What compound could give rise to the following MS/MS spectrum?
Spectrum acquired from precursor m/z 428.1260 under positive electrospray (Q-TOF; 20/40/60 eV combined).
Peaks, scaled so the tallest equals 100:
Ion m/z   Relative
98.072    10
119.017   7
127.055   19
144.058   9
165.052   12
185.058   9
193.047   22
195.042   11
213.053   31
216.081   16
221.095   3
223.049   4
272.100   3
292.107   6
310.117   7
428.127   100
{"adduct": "[M+H]+", "formula": "C19H20F3N3O3S", "smiles": "Cc1cc(NC(=O)C2CC2c2ccc(C(F)(F)F)cc2)n(C2CCS(=O)(=O)C2)n1"}
